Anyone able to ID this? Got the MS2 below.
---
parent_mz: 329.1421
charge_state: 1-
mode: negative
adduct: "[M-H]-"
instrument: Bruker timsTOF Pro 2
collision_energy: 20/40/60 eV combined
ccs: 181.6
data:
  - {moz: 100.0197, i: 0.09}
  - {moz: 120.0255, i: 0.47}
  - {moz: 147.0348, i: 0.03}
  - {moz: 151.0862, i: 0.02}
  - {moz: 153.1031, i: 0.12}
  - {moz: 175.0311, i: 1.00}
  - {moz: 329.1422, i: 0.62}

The [M-H]- assignment implies a neutral mass of 329.1421 + 1.0073 = 330.1494 Da.
Within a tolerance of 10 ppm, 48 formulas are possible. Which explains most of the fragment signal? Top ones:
C17H19FN4O2 +0.5 ppm, 100%
C10H19FN10S -1.6 ppm, 100%
C10H16F2N10O +5.2 ppm, 100%
Peak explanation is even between C17H19FN4O2 and C10H19FN10S. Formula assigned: C17H19FN4O2 (+0.5 ppm, RDBE 10).
Assigned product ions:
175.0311 C9H4FN2O-, loss of C8H14N2O
153.1031 C8H13N2O-, loss of C9H5FN2O
147.0348 C8H4FN2-, loss of C9H14N2O2
120.0255 C7H3FN-, loss of C10H15N3O2
100.0197 C7H2N-, loss of C10H16FN3O2
The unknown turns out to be (4aR,7aS)-N-[(4-cyano-3-fluorophenyl)methyl]-6-methyl-5-oxo-octahydro-1H-pyrrolo[3,4-b]pyridine-1-carboxamide; its formula is C17H19FN4O2 and its SMILES is N1(C)CC2C(CCCN2C(=O)NCc2ccc(C#N)c(F)c2)C1=O.
